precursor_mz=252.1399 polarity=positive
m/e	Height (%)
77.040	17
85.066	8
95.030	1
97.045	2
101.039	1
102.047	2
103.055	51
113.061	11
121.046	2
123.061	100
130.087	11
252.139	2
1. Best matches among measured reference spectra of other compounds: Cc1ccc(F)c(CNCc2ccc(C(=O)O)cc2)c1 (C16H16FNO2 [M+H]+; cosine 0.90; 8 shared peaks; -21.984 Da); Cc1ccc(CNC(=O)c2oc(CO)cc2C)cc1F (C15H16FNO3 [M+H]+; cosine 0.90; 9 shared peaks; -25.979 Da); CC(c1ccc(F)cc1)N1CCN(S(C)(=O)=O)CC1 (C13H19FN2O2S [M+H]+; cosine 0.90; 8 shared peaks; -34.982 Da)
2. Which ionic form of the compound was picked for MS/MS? [M+H]+
3. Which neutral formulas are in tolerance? C7H18FN7S (-0.9 ppm), C14H18FNO2 (+1.9 ppm), C9H21N3O3S (+9.0 ppm); 8 CHNOPSFCl formulas within 10 ppm
4. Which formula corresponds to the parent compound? C14H18FNO2
5. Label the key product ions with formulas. 130.087 C6H12NO2+; 123.061 C8H8F+; 113.061 C6H9O2+
6. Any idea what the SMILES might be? CC(NC(=O)C1CCOCC1)c1ccc(F)cc1
7. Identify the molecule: N-[1-(4-fluorophenyl)ethyl]oxane-4-carboxamide
8. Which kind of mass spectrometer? Bruker timsTOF Pro 2
9. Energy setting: stepped 20/40/60 eV
10. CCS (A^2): 158.4
